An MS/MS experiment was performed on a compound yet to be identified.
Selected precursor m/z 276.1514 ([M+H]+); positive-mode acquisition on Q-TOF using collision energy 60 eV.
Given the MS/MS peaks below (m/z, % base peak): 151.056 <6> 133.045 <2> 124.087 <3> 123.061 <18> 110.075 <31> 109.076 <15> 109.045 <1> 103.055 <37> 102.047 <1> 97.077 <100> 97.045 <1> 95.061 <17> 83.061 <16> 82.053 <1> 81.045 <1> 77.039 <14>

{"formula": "C15H18FN3O", "smiles": "Cc1ncc(CNC2CCOc3ccc(F)cc32)n1C"}
